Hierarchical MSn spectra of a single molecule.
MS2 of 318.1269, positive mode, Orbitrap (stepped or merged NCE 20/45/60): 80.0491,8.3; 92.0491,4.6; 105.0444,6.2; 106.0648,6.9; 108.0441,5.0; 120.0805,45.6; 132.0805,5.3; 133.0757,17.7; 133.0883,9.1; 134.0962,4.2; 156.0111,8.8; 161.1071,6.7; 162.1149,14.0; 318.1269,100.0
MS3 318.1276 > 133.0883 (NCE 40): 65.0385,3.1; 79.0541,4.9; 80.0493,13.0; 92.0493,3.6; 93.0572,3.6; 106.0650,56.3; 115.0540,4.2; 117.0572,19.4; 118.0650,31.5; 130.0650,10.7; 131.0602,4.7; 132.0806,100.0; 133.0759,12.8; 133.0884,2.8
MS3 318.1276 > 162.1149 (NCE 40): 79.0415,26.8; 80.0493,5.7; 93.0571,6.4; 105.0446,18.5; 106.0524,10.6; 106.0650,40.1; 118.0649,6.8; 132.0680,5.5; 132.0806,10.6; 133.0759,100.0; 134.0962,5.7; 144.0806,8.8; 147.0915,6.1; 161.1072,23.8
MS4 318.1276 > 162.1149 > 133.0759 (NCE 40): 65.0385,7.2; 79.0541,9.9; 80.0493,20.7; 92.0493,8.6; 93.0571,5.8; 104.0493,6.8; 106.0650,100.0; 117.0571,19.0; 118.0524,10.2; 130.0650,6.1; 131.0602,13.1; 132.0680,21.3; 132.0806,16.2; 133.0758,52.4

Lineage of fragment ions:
C16H20N3O2S+ -(C7H9N2O2S)-> C9H11N+
C16H20N3O2S+ -(C6H6NO2S)-> C10H14N2+ -(C2H5)-> C8H9N2+
- How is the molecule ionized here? [M+H]+
- Give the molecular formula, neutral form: C16H19N3O2S
- Structure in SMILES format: c1cc(N)ccc1S(=O)(=O)N1CCCCC1c1cccnc1
